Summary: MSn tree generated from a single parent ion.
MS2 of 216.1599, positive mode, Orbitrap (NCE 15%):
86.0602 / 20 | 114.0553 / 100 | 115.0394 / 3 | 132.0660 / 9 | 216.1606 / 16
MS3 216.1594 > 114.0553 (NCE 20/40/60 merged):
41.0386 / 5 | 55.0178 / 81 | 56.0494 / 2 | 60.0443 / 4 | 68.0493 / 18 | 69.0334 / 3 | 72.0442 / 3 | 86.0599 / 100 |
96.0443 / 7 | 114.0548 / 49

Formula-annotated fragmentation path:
C11H22NO3+ -(C6H14O)-> C5H8NO2+
Ionized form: [M+H]+. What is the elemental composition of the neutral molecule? C11H21NO3. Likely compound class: Amino acids, peptides, and analogues. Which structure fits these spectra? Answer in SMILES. CCCCCCOC(=O)CCC(=O)CN. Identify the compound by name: Hexaminolevulinate.
